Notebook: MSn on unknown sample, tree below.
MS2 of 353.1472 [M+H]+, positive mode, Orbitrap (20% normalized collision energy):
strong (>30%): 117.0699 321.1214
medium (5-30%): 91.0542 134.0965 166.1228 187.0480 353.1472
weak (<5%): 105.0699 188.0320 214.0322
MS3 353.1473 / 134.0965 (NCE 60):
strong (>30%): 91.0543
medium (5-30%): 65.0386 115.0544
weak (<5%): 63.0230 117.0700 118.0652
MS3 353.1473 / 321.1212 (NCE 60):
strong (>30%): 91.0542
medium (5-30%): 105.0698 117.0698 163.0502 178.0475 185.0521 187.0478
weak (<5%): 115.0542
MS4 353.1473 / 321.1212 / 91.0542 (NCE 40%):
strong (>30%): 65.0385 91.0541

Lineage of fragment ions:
C18H20F3N2O2+, minus C9H8F3NO2 gives C9H12N+
C18H20F3N2O2+, minus CH4O gives C17H16F3N2O+, minus C10H9F3N2O gives C7H7+
Question: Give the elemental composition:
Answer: C18H19F3N2O2
Question: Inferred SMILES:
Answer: COCC(Cc1ccccc1)NC(=O)Cc1cccc(C(F)(F)F)n1
